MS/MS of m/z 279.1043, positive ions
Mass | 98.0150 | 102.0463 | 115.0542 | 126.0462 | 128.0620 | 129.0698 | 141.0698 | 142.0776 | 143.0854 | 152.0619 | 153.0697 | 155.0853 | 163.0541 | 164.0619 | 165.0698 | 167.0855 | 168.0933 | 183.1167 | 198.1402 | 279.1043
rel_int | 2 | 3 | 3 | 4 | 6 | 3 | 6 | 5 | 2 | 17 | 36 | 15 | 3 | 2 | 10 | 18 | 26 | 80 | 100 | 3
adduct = [M+H]+
formula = C15H18O3S
class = Lipids and lipid-like molecules > Prenol lipids > Sesquiterpenoids
smiles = Cc1cc(S(=O)(=O)O)c2c(C)ccc(C(C)C)cc1-2
name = Gualenic acid
instrument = Orbitrap ID-X, MSn scans merged into one pseudo-MS2
collision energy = merged NCE 20/30/40/60
